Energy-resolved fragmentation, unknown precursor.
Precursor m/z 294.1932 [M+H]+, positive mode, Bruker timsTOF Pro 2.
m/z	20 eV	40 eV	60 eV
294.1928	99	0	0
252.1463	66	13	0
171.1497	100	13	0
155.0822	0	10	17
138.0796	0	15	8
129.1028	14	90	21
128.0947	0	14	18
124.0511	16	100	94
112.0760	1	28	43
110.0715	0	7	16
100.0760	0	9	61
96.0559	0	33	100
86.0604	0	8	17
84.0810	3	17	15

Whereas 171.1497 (C9H19N2O+) is the most intense fragment under gentle conditions, 96.0559 (C4H6N3+) prevails under harsh ones.
- What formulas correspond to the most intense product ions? 252.1463 C11H18N5O2+, 171.1497 C9H19N2O+, 155.0822 C7H11N2O2+, 129.1028 C6H13N2O+, 124.0511 C5H6N3O+, 112.0760 C6H10NO+, 100.0760 C5H10NO+, 96.0559 C4H6N3+
- Proposed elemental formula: C14H23N5O2
- Assigned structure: C(=O)(Cc1nc(C)n[nH]1)N1CC(N2CCOCC2)CC1C
